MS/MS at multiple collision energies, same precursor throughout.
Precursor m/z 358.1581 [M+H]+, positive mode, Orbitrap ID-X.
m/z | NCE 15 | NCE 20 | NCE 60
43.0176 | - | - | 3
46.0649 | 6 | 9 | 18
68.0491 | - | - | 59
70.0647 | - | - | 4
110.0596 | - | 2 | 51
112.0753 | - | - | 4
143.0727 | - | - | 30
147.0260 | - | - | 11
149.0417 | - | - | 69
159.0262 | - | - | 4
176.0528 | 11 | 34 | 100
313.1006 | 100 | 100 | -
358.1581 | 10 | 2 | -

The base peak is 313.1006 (C17H17N2O2S+) when the collision energy is low and 176.0528 (C10H10NS+) when it is high.
1. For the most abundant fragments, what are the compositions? 313.1006 C17H17N2O2S+; 176.0528 C10H10NS+; 149.0417 C9H9S+; 147.0260 C9H7S+; 110.0596 C6H8NO+; 68.0491 C4H6N+; 46.0649 C2H8N+
2. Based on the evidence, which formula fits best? C19H23N3O2S
3. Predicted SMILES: c1sc2ccccc2c1C(CNC(=O)Cc1c(C)noc1C)N(C)C
